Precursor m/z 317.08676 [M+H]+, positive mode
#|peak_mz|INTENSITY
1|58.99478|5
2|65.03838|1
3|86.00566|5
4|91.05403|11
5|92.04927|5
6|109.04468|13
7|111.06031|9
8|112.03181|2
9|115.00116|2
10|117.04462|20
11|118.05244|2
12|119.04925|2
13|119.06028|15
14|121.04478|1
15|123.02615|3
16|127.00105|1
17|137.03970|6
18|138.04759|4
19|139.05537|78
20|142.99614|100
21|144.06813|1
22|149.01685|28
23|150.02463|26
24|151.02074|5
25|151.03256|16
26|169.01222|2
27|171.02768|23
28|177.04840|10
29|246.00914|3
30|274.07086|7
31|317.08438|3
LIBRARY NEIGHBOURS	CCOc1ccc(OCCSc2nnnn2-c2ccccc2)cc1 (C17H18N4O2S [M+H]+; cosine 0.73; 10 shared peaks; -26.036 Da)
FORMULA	C15H13FN4OS
DIAGNOSTIC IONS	109.04468 = fluorobenzyl
SMILES	Fc1ccccc1OCCSc1nnnn1-c1ccccc1
INSTRUMENT	Orbitrap ID-X
COLLISION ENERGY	NCE 30%
